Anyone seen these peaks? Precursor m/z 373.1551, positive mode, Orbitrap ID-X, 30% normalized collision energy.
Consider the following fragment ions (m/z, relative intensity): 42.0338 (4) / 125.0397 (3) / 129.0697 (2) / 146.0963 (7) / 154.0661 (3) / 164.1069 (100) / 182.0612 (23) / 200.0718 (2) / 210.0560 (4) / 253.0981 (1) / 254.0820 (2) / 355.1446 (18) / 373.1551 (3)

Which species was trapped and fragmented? [M+H]+. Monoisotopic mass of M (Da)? 372.1485. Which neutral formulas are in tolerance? C14H22FN6O3P (+0.9 ppm), C20H21FN2O4 (-1.9 ppm), C10H23Cl2FN10 (+2.7 ppm), C17H21N6O2P (+3.9 ppm); 49 CHNOPSFCl formulas within 5 ppm. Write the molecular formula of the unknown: C20H21FN2O4. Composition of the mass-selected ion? C20H22FN2O4+. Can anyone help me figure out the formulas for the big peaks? 355.1446 C20H20FN2O3+; 182.0612 C9H9FNO2+; 164.1069 C10H14NO+; 146.0963 C10H12N+; 42.0338 C2H4N+. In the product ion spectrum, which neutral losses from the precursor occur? H2O (water) to 355.1446. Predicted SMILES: O=C(COc1ccc(F)cc1)NCC(=O)N1CCOC(c2ccccc2)C1.
